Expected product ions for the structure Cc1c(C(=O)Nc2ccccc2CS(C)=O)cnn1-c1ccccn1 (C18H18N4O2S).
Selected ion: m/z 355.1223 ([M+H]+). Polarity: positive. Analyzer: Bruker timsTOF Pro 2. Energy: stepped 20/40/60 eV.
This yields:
+++ [above 30% of base peak]: m/z 106.0660 [C7H8N+] 132.0457 [C8H6NO+] 186.0672 [C10H8N3O+] 291.1247 [C17H15N4O+]
++ [5-30%]: m/z 78.0346 [C5H4N+] 145.0408
+ [below 5%]: m/z 77.0391 [C6H5+] 104.0501 [C7H6N+] 131.0615 250.0978
Collision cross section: 183.9
